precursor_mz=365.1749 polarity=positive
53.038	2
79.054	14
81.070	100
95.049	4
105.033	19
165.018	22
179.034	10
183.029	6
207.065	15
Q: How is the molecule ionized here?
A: [M+H]+
Q: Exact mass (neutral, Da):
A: 364.1675
Q: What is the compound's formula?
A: C23H24O4
Q: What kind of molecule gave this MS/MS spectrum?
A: Benzophenones
Q: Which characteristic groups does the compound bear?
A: ketone; phenol; benzene ring
Q: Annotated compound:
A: Clusiacyclol A
Q: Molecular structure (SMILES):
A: CC12CCC3C1C(c1c(cc(O)c(C(=O)c4ccccc4)c1O)O2)C3(C)C
Q: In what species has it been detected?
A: Clusia multiflora
Q: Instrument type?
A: Orbitrap ID-X
Q: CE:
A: NCE 60%
